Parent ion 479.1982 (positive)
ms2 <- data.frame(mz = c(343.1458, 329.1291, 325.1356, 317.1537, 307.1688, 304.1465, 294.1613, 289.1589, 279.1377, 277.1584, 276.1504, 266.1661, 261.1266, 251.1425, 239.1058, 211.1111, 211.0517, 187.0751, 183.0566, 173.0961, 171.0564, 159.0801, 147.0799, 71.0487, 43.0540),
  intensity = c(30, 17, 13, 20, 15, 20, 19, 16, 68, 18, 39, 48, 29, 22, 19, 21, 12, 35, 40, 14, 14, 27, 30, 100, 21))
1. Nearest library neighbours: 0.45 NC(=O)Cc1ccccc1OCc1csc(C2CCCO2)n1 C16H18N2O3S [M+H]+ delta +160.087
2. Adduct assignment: [M+H]+
3. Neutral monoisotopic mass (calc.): 478.1922
4. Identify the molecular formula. C26H32ClFO5
5. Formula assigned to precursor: C26H33ClFO5+
6. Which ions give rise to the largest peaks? 343.1458 C21H24ClO2+, 279.1377 C19H19O2+, 266.1661 C19H22O+, 187.0751 C12H11O2+, 183.0566 C10H12ClO+, 159.0801 C11H11O+, 147.0799 C10H11O+, 71.0487 C4H7O+
7. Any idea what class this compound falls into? Steroids and steroid derivatives / Pregnane steroids
8. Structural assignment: CCCC(=O)OC1(C(=O)CCl)C(C)CC2C3CCC4=CC(=O)C=CC4(C)C3(F)C(=O)CC21C
9. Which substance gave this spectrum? clobetasone butyrate
10. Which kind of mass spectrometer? Orbitrap ID-X
11. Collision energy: 30% (normalized)
